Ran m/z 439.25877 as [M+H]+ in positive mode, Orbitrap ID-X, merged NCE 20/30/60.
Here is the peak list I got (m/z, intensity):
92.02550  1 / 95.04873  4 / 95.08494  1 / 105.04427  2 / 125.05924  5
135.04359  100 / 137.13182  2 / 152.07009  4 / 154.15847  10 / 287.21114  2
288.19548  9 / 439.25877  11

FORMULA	C26H34N2O4
GROUPS	amide, methoxy, benzene ring
SMILES	COc1ccc(C(=O)NCC2(C)CC(NC(=O)c3ccc(OC)cc3)CC(C)(C)C2)cc1
